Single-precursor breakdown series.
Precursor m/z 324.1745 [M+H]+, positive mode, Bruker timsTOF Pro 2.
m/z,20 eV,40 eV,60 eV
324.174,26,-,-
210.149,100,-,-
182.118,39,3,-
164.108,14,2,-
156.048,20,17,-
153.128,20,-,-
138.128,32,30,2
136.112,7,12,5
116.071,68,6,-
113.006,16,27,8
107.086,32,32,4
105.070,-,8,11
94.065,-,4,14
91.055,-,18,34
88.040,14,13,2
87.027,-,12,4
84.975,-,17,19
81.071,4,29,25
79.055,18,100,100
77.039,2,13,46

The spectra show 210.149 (C12H20NO2+) as the strongest signal at low energy, with 79.055 (C6H7+) taking its place at high energy.
Key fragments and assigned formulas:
210.149 C12H20NO2+, 182.118 C10H16NO2+, 164.108 C10H14NO+, 153.128 C10H17O+, 138.128 C9H16N+, 136.112 C9H14N+, 107.086 C8H11+, 105.070 C8H9+
Elemental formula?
C16H25N3O2S
Inferred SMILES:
C1(N(C)C(=O)c2snnc2CC)CC(OCC)C12CCCC2
